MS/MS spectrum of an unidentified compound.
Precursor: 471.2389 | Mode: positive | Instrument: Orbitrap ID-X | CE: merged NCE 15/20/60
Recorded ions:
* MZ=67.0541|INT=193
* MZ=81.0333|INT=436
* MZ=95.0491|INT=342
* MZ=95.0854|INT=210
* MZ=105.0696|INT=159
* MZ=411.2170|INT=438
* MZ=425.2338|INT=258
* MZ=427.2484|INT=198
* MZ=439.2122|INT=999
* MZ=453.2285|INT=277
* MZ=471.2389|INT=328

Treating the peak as [M+H]+ leaves a neutral of 471.2389 - 1.0073 = 470.2316 Da.
83 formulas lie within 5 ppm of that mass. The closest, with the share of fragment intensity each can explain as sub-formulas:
C20H31F5N4O3 0.0 ppm, 100%
C24H35FO8 +0.1 ppm, 100%
C28H30N4O3 -0.4 ppm, 100%
C28H38O2S2 +0.6 ppm, 100%
C27H34O7 +2.5 ppm, 100%
Equal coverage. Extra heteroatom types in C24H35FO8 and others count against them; C27H34O7 stands (+2.5 ppm, RDBE 11).
What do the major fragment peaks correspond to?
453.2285 C27H33O6+, loss of water (H2O)
439.2122 C26H31O6+, loss of methanol (CH4O)
425.2338 C26H33O5+, loss of formic acid (or H2O + CO) (CH2O2)
411.2170 C25H31O5+, loss of C2H4O2
95.0854 C7H11+, loss of C20H24O7
95.0491 C6H7O+, loss of C21H28O6
81.0333 C5H5O+, loss of C22H30O6
Possible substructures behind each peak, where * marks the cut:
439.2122 *C(=O)CC1C(C)(C)C(=O)CC2OC34CC(=O)OC(c5ccoc5)C3(C)CCC(C4=C)C21C
425.2338 *CC12OC3CC(=O)C(C)(C)C(CC(=O)OC)C3(C)C(CCC1(C)C(*)c1ccoc1)C2=C
411.2170 *CC1C(C)(C)C(=O)CC2OC34CC(=O)OC(c5ccoc5)C3(C)CCC(C4=C)C21C
81.0333 *C(*)c1ccoc1
Best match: Methyl angolensate (C27H34O7), SMILES C=C1C2CCC3(C)C(c4ccoc4)OC(=O)CC13OC1CC(=O)C(C)(C)C(CC(=O)OC)C12C
Biosynthesis-based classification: Terpenoids > Triterpenoids > Limonoids
Family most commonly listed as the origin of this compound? Meliaceae
